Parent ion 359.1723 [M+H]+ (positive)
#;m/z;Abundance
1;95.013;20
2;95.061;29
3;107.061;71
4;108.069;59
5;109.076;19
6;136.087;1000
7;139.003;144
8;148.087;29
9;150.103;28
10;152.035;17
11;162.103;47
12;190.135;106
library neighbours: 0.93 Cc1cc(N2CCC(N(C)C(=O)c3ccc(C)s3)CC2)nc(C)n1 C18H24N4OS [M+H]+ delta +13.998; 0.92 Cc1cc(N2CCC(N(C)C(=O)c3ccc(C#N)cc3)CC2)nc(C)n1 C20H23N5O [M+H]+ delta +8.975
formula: C18H22N4O4
smiles: Cc1cc(N2CCC(N(C)C(=O)c3ccc(C(=O)O)o3)CC2)nc(C)n1
instrument: Bruker timsTOF Pro 2
collision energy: 60 eV
ccs: 185.9
